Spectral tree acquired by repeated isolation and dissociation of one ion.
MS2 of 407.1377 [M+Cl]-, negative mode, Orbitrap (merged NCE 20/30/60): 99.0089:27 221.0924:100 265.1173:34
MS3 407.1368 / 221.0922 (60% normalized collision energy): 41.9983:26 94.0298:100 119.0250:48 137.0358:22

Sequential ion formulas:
C20H24ClN2O5-, minus C9H11ClO2 gives C11H13N2O3-
1. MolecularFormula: C20H24N2O5
2. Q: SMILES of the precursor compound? c1(=O)cc(C(O)c2ccccc2)n(CCNC(=O)CC(C)C)cc1C(=O)O
3. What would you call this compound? 3-Pyridinecarboxylic acid, 1,4-dihydro-6-(hydroxyphenylmethyl)-1-[2-[(3-methyl-1-oxobutyl)amino]ethyl]-4-oxo-
